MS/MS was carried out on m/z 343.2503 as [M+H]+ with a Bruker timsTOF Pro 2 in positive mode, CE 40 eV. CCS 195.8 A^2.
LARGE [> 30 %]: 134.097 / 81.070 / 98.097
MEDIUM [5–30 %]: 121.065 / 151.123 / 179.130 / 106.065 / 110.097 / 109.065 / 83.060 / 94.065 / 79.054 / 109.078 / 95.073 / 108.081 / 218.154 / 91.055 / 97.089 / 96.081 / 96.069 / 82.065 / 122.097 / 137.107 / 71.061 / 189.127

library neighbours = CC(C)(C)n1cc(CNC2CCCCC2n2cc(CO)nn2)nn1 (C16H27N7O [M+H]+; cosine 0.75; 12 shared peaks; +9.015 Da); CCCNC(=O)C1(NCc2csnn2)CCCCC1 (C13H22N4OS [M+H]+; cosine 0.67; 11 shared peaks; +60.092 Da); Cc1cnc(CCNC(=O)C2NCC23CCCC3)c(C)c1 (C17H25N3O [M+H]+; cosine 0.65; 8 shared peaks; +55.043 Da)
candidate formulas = C18H35N2O2P (-1.7 ppm), C10H31FN10S (-2.2 ppm), C20H30N4O (+3.1 ppm), C14H32F2N4O3 (-3.6 ppm), C15H30F4N4 (+6.9 ppm); 13 CHNOPSFCl formulas within 10 ppm
formula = C20H30N4O
fragments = 134.097 C9H12N+; 98.097 C6H12N+; 81.070 C6H9+
smiles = Cc1cccc(OC2CCCCC2NCc2cn(C(C)(C)C)nn2)c1
